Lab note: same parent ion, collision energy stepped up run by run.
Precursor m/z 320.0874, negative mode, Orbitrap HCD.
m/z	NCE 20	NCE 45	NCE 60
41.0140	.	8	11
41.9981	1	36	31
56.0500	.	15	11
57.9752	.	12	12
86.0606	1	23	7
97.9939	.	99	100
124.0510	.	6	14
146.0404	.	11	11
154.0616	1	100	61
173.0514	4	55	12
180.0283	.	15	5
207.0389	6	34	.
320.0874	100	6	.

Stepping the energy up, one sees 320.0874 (C15H15FN3O2S-) lose its lead to 97.9939 (C3H2N2S-).
{"adduct": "[M-H]-", "formula": "C15H16FN3O2S", "smiles": "s1c(Cc2cccc(F)c2)cnc1NC(=O)N1CCOCC1"}
